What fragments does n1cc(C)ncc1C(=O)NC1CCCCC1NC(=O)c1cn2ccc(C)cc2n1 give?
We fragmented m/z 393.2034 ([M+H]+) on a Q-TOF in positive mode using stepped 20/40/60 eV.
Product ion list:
* 81.070/10
* 93.045/17
* 104.050/5
* 121.040/12
* 131.061/16
* 138.066/11
* 158.072/5
* 159.055/83
* 176.082/9
* 218.130/11
* 256.145/7
* 393.205/100
